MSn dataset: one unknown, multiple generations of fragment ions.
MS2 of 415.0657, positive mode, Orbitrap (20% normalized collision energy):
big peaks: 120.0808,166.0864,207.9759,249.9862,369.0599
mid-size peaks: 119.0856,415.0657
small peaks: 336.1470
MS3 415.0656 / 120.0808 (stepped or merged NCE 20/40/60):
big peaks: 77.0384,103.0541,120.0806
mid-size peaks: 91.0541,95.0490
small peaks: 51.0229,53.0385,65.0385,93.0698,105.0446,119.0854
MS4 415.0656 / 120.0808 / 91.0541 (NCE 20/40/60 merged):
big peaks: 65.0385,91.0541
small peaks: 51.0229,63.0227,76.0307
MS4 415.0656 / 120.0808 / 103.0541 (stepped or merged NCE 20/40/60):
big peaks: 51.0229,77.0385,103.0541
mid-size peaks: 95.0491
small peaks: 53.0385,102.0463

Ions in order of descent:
C20H20BrN2O3+, minus C12H10BrNO3 gives C8H10N+, minus CH3N gives C7H7+
C20H20BrN2O3+, minus C12H10BrNO3 gives C8H10N+, minus H3N gives C8H7+
adduct	[M+H]+
formula	C20H19BrN2O3
smiles	O=C(CCn1ccc2c(Br)cccc21)NC(Cc1ccccc1)C(=O)O
